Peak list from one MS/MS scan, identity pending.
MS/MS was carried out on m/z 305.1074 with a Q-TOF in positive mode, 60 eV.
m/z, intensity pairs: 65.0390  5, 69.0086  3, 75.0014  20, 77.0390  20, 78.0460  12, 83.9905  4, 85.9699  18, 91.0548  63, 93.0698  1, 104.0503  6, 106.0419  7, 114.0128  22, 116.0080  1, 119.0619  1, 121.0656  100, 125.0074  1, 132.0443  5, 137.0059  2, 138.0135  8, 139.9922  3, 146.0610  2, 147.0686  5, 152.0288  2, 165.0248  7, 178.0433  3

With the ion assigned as [M+H]+, the free molecule has mass 305.1074 - 1.0073 = 304.1001.
Entry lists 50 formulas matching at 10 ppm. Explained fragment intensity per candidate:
C11H17FN4O3S -1.4 ppm, 100%
C14H16N4O2S +2.4 ppm, 100%
C12H21N2O3PS -3.0 ppm, 100%
Coverage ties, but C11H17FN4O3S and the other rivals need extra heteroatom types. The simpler C14H16N4O2S is right (+2.4 ppm; RDBE 9).
Annotated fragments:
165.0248 C6H5N4S+, loss of C8H12O2
121.0656 C8H9O+, loss of C6H8N4OS
114.0128 C3H4N3S+, loss of C11H13NO2
91.0548 C7H7+, loss of C7H10N4O2S; benzyl/tropylium
78.0460 C6H6+, loss of C8H11N4O2S
77.0390 C6H5+, loss of C8H12N4O2S; phenyl
65.0390 C5H5+, loss of C9H12N4O2S
Possible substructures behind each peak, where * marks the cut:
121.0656 *Cc1cccc(OC)c1
114.0128 *Cc1nnc(N*)s1
91.0548 *Cc1cccc(*)c1
78.0460 *c1cccc(*)c1
Spectrum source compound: COc1cccc(Cc2nnc(NC(=O)NC3CC3)s2)c1, C14H16N4O2S.
